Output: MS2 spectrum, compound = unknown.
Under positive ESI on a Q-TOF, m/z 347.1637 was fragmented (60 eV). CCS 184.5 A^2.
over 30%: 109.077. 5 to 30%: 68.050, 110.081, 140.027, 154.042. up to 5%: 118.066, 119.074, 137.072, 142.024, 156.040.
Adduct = [M+H]+
Formula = C18H23ClN4O
Smiles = Cc1n[nH]c(C)c1CC(=O)N1CCCN(c2ccccc2Cl)CC1
